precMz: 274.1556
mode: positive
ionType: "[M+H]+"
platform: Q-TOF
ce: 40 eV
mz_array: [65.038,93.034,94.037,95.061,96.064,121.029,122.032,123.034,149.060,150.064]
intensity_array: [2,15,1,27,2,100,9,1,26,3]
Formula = C15H19N3O2
Smiles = CCOc1ccc(C(=O)N(C)Cc2nccn2C)cc1
Name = 4-ethoxy-N-methyl-N-[(1-methyl-1H-imidazol-2-yl)methyl]benzamide
